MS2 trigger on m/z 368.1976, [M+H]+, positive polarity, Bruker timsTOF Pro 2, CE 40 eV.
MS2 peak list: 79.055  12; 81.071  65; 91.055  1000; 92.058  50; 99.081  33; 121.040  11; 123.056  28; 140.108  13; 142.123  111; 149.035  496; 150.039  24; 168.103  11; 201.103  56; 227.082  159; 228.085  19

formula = C21H25N3O3
smiles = c1(COc2cc(NC(=O)N3CCOC4(CCCC4)C3)ccn2)ccccc1
